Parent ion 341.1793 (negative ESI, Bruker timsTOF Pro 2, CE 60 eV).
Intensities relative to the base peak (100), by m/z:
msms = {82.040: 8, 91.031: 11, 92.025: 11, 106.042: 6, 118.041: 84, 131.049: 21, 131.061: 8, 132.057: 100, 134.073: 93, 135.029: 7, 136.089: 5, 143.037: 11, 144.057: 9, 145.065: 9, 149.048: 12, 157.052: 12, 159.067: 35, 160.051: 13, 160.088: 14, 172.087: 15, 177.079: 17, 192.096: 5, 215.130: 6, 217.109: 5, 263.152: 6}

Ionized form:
[M-H]-
neutral_monoisotopic_mass:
342.1867
Formula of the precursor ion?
C16H23F2N4O2-
Determine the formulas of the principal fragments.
172.087 C10H10N3-; 160.088 C9H10N3-; 160.051 C8H6N3O-; 159.067 C8H7N4-; 157.052 C8H5N4-; 134.073 C7H8N3-; 132.057 C7H6N3-; 118.041 C6H4N3-
Suggest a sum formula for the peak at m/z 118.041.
C6H4N3-
Mass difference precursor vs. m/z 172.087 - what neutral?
C6H13F2NO2
Which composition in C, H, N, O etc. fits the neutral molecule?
C16H24F2N4O2
Calc. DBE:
6
What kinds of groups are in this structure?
amide; alcohol; pyrazole
Assigned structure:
CCC(C)(CO)NC(=O)c1cnn2c1NC(C1CC1)CC2C(F)F
